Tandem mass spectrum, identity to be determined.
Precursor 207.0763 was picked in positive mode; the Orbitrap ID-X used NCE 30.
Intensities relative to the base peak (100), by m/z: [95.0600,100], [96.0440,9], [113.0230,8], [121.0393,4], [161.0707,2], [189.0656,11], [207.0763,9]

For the [M+H]+ case the neutral comes to 207.0763 - 1.0073 = 206.0690 Da.
We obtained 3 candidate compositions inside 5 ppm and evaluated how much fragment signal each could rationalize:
C8H12F2N2S +0.5 ppm, 81%
C10H10N2O3 -0.6 ppm, 100%
C5H11ClN6O +3.6 ppm, 90%
The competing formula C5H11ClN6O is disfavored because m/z 161.0707, explained by C10H10N2O3 as C9H9N2O+, is not a subformula ion of it.
Note: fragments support C10H10N2O3 best. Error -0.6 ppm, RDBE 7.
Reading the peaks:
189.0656 C10H9N2O2+, loss of water (H2O)
121.0393 C6H5N2O+, loss of C4H6O2
113.0230 C5H5O3+, loss of C5H6N2
96.0440 C5H6NO+, loss of C5H5NO2
95.0600 C5H7N2+, loss of C5H4O3
Here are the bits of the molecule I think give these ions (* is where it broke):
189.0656 *C(=O)C1CC1C(=O)Nc1ccncc1
121.0393 *C(=O)Nc1ccncc1
113.0230 *C(=O)C1CC1C(=O)O
95.0600 *Nc1ccncc1
Match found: C10H10N2O3 / O=C(O)C1CC1C(=O)Nc1ccncc1
Alternative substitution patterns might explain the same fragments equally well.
